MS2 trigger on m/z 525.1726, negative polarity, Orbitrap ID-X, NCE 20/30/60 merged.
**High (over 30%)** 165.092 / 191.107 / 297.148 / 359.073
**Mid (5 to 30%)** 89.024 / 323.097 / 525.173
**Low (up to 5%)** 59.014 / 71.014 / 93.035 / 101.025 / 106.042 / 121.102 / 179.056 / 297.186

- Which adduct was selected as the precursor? [M+Cl]-
- Formulas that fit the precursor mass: C19H32ClFN8O2S (-1.9 ppm), C13H31ClF4N8O5 (-2.1 ppm), C22H34O12 (-3.7 ppm), C21H34F4O6S (+4.0 ppm), C17H34N2O14 (+4.5 ppm); 139 CHNOPSFCl formulas within 5 ppm
- Give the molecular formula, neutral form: C22H34O12
- Fragment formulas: 323.097 C12H19O10-; 191.107 C12H15O2-; 165.092 C10H13O2-
- Anyone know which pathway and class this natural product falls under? Terpenoids / Monoterpenoids
- Give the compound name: jasminoside R
- Tentative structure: CC1=C(C(=O)OC2OC(COC3OC(CO)C(O)C(O)C3O)C(O)C(O)C2O)C(C)(C)CC=C1
